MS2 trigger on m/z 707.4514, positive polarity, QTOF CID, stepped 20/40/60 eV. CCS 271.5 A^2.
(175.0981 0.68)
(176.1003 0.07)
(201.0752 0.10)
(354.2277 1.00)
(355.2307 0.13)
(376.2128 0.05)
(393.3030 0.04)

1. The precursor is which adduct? [2M+H]+
2. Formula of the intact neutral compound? C20H27N5O
3. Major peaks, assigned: 354.2277 C20H28N5O+; 201.0752 C10H9N4O+; 175.0981 C9H11N4+
4. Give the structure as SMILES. CC1(C)C2CCC1(C)C(NC(=O)NCc1nncn1-c1ccccc1)C2
